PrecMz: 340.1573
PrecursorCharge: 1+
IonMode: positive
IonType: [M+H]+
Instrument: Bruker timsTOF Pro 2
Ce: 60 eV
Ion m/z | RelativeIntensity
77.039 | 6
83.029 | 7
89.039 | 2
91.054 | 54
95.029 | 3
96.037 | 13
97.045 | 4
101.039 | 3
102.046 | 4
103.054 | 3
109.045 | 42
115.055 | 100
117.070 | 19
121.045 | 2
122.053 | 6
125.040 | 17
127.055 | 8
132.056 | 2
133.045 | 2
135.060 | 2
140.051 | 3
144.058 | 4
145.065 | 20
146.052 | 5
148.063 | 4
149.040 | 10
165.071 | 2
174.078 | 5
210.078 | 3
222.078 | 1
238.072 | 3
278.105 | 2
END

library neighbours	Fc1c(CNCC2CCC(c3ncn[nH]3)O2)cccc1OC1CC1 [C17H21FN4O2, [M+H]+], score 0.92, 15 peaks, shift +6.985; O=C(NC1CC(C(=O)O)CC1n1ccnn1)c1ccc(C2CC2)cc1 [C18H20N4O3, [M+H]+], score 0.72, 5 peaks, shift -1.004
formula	C18H18FN5O
groups	benzene ring; imidazole; pyrimidine; aryl fluoride
smiles	Fc1c(CNc2ncnc3c2ncn3C2CC2)cccc1OC1CC1
